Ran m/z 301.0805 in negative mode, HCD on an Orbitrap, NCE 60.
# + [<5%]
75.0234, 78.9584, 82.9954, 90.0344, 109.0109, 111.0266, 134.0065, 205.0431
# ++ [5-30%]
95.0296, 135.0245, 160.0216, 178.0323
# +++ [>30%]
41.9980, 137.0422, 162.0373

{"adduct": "[M-H]-", "formula": "C16H15FN2OS", "groups": "amide; benzene ring; thiophene; aryl fluoride", "smiles": "O=C(NN=Cc1cccc(F)c1)c1csc2c1CCCC2"}
